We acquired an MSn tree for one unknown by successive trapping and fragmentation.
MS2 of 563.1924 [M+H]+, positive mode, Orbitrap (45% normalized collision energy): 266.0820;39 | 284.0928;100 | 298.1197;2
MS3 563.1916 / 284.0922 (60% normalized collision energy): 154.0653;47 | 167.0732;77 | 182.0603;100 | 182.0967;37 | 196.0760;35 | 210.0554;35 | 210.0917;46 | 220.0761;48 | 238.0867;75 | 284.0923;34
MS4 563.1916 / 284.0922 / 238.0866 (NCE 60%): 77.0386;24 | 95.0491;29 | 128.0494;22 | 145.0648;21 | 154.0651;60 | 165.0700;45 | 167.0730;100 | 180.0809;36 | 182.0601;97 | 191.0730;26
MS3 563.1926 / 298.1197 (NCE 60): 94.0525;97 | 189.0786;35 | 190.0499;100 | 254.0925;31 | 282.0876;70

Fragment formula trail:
C32H27N4O6+, minus C16H11NO3 gives C16H16N3O3+
1. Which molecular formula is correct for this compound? C32H26N4O6
2. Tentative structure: COc1cc2nccc(Oc3ccc(NC(=O)c4cc5c(n(-c6ccccc6)c4=O)CCCC5=O)nc3)c2cc1OC
